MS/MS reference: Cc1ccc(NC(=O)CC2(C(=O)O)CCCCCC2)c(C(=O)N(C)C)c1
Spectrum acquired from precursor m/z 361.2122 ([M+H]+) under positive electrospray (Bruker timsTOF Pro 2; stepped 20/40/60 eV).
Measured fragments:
#mz  Relative intensity
94.053  0.04
120.046  0.06
132.047  0.07
138.067  0.06
150.066  0.05
160.076  1.00
191.081  0.03
208.108  0.13
CCS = 198.7
